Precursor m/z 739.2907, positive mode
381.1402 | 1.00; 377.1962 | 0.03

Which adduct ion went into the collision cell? [2M+Na]+. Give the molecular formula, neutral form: C17H21F3N2O3. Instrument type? Bruker timsTOF Pro 2. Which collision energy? stepped 20/40/60 eV. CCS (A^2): 256.7.
